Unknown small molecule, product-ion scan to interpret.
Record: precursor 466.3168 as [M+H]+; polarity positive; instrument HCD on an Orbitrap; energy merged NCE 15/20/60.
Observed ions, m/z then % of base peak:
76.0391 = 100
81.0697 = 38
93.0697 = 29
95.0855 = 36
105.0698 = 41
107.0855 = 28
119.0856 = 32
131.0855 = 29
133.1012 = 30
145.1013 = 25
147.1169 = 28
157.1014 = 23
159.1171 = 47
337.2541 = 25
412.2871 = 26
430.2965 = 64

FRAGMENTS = 430.2965 C26H40NO4+, 159.1171 C12H15+, 76.0391 C2H6NO2+
NEUTRAL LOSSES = H4O2 (two waters) to 430.2965
FORMULA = C26H43NO6
RDBE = 6
GROUPS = carboxylic acid; amide; alcohol; steroid-type tetracycle
SMILES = CC(CCC(=O)NCC(=O)O)C1CCC2C3C(O)C(O)C4CC(O)CCC4(C)C3CCC12C
NAME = Gly-beta-MCA
